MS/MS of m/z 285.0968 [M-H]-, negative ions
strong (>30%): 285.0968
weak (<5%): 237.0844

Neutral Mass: 286.1041
Candidate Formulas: C12H13F3N4O (-0.2 ppm), C11H24Cl2N2S (+1.2 ppm), C12H21F3S2 (+1.4 ppm), C14H17ClF2N2 (-2.6 ppm); 18 CHNOPSFCl formulas within 5 ppm
Formula: C12H13F3N4O
Precursor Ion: C12H12F3N4O-
Smiles: CCC(C)C1=NN(c2ccc(C(F)(F)F)nn2)C(=O)C1
Instrument: Orbitrap ID-X
Collision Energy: NCE 20%
